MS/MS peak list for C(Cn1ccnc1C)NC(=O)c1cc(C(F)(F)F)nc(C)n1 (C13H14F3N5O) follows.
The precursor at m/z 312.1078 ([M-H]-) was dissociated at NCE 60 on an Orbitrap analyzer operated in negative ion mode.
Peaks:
mass/charge:
41.998 50.003 68.995 81.045 91.030 100.000 120.006 134.022 141.026 161.032 179.043
RA:
6 4 5 100 5 59 28 10 3 13 2
annotation:
[CNO-] [C3N-] [CF3-] [C4H5N2-] [C5H3N2-] - - - [C6H3F2N2-] [C6H4F3N2-] -
